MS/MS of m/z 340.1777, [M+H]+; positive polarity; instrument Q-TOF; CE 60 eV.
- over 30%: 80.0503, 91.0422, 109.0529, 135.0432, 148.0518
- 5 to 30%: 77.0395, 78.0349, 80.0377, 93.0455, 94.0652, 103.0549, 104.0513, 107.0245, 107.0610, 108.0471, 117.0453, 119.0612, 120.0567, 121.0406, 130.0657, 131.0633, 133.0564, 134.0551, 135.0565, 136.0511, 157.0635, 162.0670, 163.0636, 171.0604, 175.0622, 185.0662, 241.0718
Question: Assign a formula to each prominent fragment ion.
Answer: 175.0622 C8H7N4O+; 148.0518 C7H6N3O+; 130.0657 C9H8N+; 91.0422 C6H5N+; 80.0503 C5H6N+
Question: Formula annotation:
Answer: C18H21N5O2
Question: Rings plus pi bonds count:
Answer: 11
Question: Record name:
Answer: N-cyclopropyl-3-methyl-N-{[2-(propan-2-yloxy)pyridin-4-yl]methyl}-[1,2]oxazolo[5,4-d]pyrimidin-4-amine
Question: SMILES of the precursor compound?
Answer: Cc1noc2ncnc(N(Cc3ccnc(OC(C)C)c3)C3CC3)c12
